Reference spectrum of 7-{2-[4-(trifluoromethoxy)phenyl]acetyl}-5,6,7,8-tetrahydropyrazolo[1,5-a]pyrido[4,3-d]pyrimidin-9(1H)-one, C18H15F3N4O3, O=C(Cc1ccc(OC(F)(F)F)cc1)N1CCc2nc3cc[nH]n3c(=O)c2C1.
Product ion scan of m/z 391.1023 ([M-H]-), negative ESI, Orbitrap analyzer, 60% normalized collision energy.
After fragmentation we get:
160.0508:100 41.9980:21 189.0772:15 162.0664:11 84.9900:8 132.0448:7 132.0563:3
